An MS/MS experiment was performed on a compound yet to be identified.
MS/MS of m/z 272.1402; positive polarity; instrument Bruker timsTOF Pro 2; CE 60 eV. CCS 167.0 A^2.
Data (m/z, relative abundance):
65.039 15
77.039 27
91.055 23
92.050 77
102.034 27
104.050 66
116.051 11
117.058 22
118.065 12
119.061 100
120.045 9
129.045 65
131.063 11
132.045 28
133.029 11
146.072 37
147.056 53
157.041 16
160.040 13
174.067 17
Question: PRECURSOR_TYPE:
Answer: [M+H]+
Question: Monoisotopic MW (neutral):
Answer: 271.1321
Question: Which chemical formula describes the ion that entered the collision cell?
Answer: C15H18N3O2+
Question: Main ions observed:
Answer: 146.072 C8H8N3+, 119.061 C7H7N2+, 77.039 C6H5+
Question: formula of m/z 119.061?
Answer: C7H7N2+
Question: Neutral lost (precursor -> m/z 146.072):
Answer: C7H10O2
Question: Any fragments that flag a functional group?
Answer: 77.039 = phenyl
Question: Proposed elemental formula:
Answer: C15H17N3O2
Question: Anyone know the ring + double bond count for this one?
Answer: 9
Question: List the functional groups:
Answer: aniline nitrogen, benzene ring, pyrazole
Question: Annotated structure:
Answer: O1COc2ccc(-c3c(C4CCCC4)n[nH]c3N)cc21
